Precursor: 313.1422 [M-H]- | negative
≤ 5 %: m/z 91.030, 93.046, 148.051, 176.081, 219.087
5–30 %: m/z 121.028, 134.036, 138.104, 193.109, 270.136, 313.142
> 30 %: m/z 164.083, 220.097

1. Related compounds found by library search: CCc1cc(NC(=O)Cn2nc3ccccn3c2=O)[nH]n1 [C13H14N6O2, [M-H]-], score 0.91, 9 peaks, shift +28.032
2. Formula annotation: C15H18N6O2
3. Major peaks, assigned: 164.083 C8H10N3O-; 138.104 C7H12N3-; 134.036 C6H4N3O-; 93.046 C5H5N2-
4. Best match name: N-(3-butyl-1H-pyrazol-5-yl)-2-{3-oxo-2H,3H-[1,2,4]triazolo[4,3-a]pyridin-2-yl}acetamide
5. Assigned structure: CCCCc1cc(NC(=O)Cn2nc3ccccn3c2=O)[nH]n1
6. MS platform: Bruker timsTOF Pro 2
7. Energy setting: 20/40/60 eV combined
8. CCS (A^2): 183.6
